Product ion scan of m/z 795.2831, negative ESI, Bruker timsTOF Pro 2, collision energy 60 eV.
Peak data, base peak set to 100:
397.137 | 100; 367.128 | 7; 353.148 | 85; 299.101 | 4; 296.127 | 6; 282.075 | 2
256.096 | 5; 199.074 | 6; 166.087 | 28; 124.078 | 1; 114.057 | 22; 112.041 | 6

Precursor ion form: [2M-H]-. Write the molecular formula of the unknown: C19H21F3N2O4. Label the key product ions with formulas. 397.137 C19H20F3N2O4-; 353.148 C18H20F3N2O2-; 296.127 C16H17F3NO-; 256.096 C13H13F3NO-; 166.087 C9H12NO2-; 114.057 C5H8NO2-. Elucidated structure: CN1C(=O)CCC(C(=O)N2CCC(C(=O)O)C2)C1c1ccc(C(F)(F)F)cc1.
